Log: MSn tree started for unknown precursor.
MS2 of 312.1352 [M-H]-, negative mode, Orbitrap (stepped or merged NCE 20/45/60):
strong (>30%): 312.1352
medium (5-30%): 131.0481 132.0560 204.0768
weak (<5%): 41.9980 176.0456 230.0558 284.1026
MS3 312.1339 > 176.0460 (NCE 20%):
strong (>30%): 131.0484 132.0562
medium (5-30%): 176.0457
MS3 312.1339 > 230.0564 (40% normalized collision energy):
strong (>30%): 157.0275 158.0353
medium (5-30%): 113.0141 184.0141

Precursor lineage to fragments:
C17H18N3O3- -(C9H12O)-> C8H6N3O2-
C17H18N3O3- -(C6H10)-> C11H8N3O3-
formula	C17H19N3O3
smiles	CCOC(=O)c1cnn2ccc(NC(=O)C3CC=CCC3)cc12
